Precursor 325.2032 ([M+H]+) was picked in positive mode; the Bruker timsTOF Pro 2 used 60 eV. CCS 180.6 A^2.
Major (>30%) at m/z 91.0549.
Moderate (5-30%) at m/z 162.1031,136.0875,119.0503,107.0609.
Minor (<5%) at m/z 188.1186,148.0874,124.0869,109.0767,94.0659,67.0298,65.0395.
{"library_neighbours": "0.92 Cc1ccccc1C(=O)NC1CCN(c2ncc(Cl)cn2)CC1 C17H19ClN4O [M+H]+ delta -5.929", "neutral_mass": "324.1950", "formula": "C19H24N4O", "fragments": "162.1031 C9H12N3+; 136.0875 C7H10N3+; 119.0503 C8H7O+; 107.0609 C6H7N2+; 91.0549 C7H7+", "groups": "amide; benzene ring; piperidine; pyrimidine", "smiles": "Cc1cc(C)nc(N2CCC(NC(=O)c3ccccc3C)CC2)n1"}
